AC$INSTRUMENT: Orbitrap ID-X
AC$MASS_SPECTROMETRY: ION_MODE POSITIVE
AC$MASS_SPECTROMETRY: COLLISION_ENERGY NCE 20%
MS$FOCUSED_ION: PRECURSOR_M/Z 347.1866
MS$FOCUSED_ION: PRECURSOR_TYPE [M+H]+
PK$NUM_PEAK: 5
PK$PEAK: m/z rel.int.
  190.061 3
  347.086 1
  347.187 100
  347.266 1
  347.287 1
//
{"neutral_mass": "346.1794", "candidate_formulas": "C21H22N4O (-0.1 ppm), C21H30S2 (+1.2 ppm), C11H28FN4O5P (+3.4 ppm), C14H19FN10 (+4.3 ppm); 24 CHNOPSFCl formulas within 5 ppm", "formula": "C21H22N4O"}
